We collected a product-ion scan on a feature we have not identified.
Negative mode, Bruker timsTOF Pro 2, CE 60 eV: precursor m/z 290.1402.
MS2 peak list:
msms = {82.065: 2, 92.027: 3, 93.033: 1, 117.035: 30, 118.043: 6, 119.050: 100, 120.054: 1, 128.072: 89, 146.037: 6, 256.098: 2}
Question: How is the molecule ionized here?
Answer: [M-H]-
Question: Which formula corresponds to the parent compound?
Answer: C16H21NO4
Question: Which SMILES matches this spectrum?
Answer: COc1ccc(CCC(=O)N2CCCCC2C(=O)O)cc1
